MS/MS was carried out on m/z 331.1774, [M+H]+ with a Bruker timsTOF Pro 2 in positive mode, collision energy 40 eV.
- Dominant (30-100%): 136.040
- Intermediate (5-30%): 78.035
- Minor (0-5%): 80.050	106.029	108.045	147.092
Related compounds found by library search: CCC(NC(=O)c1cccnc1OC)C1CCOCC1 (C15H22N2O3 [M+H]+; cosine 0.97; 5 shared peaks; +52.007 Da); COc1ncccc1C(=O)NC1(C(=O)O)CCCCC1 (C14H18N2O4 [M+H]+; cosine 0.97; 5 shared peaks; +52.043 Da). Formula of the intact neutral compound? C17H22N4O3. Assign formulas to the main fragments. 136.040 C7H6NO2+; 80.050 C5H6N+; 78.035 C5H4N+. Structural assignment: COCC1CN(C(=O)c2cccnc2OC)CC1c1cnn(C)c1.
